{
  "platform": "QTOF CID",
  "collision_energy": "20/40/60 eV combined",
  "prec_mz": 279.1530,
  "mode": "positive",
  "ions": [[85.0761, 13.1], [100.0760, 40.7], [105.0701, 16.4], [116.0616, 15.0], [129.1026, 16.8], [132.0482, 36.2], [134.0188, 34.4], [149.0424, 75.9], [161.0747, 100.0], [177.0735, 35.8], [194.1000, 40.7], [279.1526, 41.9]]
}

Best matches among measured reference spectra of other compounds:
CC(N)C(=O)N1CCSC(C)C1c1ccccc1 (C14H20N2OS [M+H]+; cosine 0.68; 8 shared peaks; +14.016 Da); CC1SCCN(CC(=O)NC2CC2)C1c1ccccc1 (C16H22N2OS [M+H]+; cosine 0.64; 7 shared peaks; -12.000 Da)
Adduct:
[M+H]+
Elemental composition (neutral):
C15H22N2OS
What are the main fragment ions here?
161.0747 C6H13N2OS+, 149.0424 C9H9S+, 100.0760 C5H10NO+
Functional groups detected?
amide, primary amine, thioether, benzene ring
What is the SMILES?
CC(CN)C(=O)N1CCSC(C)C1c1ccccc1
